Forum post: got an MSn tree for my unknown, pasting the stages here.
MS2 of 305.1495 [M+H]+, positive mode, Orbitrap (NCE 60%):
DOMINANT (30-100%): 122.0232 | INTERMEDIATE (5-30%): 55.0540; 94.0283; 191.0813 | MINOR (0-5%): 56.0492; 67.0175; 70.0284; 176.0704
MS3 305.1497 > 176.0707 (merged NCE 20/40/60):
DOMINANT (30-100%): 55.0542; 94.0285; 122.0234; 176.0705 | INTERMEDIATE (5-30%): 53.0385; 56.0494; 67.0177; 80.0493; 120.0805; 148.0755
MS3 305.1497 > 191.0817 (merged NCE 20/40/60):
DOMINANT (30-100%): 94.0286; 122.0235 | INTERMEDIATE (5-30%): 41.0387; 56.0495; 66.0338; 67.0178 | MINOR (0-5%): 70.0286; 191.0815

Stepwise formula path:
C16H21N2O4+ -(C6H11NO2)-> C10H10NO2+
C16H21N2O4+ -(C6H10O2)-> C10H11N2O2+
Molecular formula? C16H20N2O4. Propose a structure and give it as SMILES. n1ccc(C(=O)N2CCCC2C(=O)OC)cc1OCC1CC1.
